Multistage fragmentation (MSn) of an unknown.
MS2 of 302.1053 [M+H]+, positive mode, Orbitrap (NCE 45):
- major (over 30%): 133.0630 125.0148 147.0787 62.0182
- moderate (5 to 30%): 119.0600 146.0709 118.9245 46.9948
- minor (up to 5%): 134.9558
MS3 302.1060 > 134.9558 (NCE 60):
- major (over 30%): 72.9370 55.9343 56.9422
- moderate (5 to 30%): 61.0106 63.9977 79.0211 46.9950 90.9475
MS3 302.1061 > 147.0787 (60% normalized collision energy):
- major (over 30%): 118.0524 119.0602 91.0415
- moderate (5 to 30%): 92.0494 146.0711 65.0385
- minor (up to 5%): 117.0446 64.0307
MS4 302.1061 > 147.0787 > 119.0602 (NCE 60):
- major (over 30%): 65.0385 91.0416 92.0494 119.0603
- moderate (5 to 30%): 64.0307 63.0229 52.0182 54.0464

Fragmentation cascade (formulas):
C16H17ClN3O+ -(C8H8ClO)-> C8H9N3+ -(CH2N)-> C7H7N2+
{"formula": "C16H16ClN3O", "smiles": "OCCNc1nc2ccccc2n1Cc1cccc(Cl)c1"}
